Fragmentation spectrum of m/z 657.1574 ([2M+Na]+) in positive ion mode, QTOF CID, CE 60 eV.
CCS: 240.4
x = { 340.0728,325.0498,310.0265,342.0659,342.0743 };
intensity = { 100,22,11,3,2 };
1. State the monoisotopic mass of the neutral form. 317.0834
2. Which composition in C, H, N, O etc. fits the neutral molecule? C15H15N3O3S
3. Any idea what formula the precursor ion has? C30H30N6NaO6S2+
4. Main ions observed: 340.0728 C15H15N3NaO3S+
